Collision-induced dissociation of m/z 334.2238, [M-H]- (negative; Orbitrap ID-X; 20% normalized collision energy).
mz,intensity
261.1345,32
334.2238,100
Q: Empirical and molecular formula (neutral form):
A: C17H29N5O2
Q: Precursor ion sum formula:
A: C17H28N5O2-
Q: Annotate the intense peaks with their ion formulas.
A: 261.1345 C13H17N4O2-
Q: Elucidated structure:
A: N(CC)(CC)C(=O)Nc1cc(NC(=O)N(CC)CC)c(C)nc1C
